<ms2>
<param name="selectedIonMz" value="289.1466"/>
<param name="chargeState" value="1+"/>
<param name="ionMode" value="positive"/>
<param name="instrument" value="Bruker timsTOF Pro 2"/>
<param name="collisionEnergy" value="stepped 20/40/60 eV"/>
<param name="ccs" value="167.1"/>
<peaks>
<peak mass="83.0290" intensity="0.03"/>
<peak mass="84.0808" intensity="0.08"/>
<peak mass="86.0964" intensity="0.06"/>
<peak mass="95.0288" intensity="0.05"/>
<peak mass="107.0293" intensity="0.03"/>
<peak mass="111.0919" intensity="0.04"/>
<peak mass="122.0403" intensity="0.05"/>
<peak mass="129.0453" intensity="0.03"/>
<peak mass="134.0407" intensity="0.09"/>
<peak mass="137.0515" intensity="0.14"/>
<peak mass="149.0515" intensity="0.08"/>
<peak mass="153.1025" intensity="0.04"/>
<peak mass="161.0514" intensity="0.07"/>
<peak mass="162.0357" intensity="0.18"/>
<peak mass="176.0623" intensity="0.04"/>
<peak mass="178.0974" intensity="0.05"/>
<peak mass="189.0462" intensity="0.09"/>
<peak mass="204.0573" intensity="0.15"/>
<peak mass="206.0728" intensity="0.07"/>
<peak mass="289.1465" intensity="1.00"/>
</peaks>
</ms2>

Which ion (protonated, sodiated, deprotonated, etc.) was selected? [M+H]+. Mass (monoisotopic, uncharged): 288.1386. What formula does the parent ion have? C15H18FN4O+. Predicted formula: C15H17FN4O. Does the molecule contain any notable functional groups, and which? amide; aniline nitrogen; benzene ring; pyrrolidine; pyrazole; aryl fluoride. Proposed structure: CC1CCN(C(=O)c2cnn(-c3ccccc3F)c2N)C1.
